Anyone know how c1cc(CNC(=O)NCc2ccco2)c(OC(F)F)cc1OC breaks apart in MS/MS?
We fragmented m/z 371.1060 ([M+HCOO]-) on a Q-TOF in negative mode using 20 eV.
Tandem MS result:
> 30 %: 275.1041 [C14H15N2O4-] | 5–30 %: 152.0733, 162.0549 [C9H8NO2-], 257.0909, 325.1000 [C15H15F2N2O4-] | ≤ 5 %: 162.0775
Collision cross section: 182.8
